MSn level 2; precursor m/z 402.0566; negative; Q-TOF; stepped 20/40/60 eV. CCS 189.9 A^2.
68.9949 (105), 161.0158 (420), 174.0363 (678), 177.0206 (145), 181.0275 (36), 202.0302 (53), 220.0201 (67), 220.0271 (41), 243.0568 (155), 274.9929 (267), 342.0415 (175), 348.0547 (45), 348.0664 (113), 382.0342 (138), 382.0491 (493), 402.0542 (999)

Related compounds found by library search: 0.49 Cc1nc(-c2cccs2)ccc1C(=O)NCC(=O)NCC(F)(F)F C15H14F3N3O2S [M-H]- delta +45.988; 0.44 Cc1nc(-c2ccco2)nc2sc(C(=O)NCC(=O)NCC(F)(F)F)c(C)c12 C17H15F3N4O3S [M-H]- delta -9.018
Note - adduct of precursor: [M-H]-
What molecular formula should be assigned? C16H16F3N3O2S2
Elemental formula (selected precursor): C16H15F3N3O2S2-
Suggested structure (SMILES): O=C(CNC(=O)c1c(-n2cccc2)sc2c1CCSC2)NCC(F)(F)F
